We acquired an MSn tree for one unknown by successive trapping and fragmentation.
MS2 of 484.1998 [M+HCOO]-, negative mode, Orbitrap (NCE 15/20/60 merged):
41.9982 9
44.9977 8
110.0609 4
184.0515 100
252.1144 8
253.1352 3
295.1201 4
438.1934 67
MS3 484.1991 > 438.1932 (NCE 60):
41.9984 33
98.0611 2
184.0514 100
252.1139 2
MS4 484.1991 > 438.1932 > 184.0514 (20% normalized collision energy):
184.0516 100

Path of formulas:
C27H26N5O4- -(CH2O2)-> C26H24N5O2- -(C16H18N2O)-> C10H6N3O-
- Determine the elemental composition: C26H25N5O2
- Annotated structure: C1CC(C(=O)NCCc2c[nH]c3ccccc23)CCN1c1ncnc2c1oc1ccccc12
